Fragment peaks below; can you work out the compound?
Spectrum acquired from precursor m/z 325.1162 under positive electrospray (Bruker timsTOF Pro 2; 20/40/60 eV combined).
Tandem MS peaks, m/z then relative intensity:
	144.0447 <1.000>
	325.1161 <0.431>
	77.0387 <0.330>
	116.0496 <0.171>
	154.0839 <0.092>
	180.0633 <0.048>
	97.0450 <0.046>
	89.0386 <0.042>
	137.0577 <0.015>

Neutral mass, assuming [M+H]+: 325.1162 - 1.0073 = 324.1089 Da.
Only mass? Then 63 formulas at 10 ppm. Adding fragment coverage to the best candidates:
C9H15F3N8S -1.0 ppm, 100%
C16H15F3N2O2 +1.1 ppm, 100%
C11H13FN8O3 -1.7 ppm, 100%
C14H20N4OS2 +3.3 ppm, 100%
Same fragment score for C16H15F3N2O2 and C9H15F3N8S; reported formula C16H15F3N2O2 (error +1.1 ppm, RDBE 9).
Key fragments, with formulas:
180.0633 C7H9F3NO+, loss of C9H7NO
154.0839 C6H11F3N+, loss of C10H5NO2
144.0447 C9H6NO+, loss of C7H10F3NO
116.0496 C8H6N+, loss of C8H10F3NO2
77.0387 C6H5+, loss of C10H11F3N2O2; phenyl
Fragment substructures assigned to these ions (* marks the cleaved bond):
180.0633 *C(=O)N1CCCC(C(F)(F)F)C1
154.0839 *N1CCCC(C(F)(F)F)C1
144.0447 *c1cc(-c2ccccc2)no1
77.0387 *c1ccccc1
These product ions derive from O=C(c1cc(-c2ccccc2)no1)N1CCCC(C(F)(F)F)C1, molecular formula C16H15F3N2O2.
